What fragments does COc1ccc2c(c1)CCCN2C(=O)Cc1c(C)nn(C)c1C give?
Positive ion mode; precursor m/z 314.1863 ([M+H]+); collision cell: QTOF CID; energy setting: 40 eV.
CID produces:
123.0923 999 C7H11N2+
136.0764 64 C8H10NO+
151.0871 58 C8H11N2O+
148.0765 44 C9H10NO+
314.1876 39 C18H24N3O2+
82.0663 32 C5H8N+
164.1077 24 C10H14NO+
Ion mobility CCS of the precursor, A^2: 180.2
